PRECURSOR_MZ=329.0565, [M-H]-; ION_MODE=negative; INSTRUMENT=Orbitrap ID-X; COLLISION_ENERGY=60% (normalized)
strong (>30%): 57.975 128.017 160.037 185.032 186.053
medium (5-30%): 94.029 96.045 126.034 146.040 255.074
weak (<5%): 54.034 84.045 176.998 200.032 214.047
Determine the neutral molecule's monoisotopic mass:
330.0650
Calculated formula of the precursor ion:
C14H12F3N2O2S-
Which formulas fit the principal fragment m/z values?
186.053 C9H7F3N-, 128.017 C5H6NOS-, 57.975 CNS-
Can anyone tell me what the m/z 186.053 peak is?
C9H7F3N-
Proposed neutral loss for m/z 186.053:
C5H5NO2S
So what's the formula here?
C14H13F3N2O2S
In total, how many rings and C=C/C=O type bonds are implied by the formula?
8
Annotated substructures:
amide; thioether; benzene ring; trifluoromethyl
Propose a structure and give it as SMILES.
N(C(=O)CSc1nc(C)c(C)o1)c1cccc(C(F)(F)F)c1
